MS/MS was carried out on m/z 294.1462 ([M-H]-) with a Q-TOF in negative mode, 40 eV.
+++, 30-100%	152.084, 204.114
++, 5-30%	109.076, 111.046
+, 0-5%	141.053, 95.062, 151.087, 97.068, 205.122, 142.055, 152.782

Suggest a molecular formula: C14H21N3O4
Which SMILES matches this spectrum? CCc1cc(C(=O)NC2(CC(=O)O)CCOCC2)n(C)n1
